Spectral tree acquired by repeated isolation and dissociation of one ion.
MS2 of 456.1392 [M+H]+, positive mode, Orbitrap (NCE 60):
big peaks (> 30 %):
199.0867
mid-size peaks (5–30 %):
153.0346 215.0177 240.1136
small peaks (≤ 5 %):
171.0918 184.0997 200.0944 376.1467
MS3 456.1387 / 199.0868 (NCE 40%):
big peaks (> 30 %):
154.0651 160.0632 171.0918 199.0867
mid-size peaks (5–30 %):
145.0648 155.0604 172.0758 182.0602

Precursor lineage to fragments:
C23H23FN3O4S+, minus C11H12FNO3S gives C12H11N2O+
1. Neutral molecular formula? C23H22FN3O4S
2. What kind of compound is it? Organoheterocyclic compounds / Benzoxazepines
3. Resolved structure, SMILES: Nc1ccc(-c2ccc3c(c2)CN(C(=O)c2ccc(S(C)(=O)=O)c(F)c2C)CCO3)cn1
